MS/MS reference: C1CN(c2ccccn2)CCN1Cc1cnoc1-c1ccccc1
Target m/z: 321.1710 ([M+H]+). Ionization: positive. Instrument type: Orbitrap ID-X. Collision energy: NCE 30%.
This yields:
strong (>30%): 158.0602
medium (5-30%): 121.0761 105.0335 164.1185 162.1028
weak (<5%): 80.0131 321.1718 95.0604
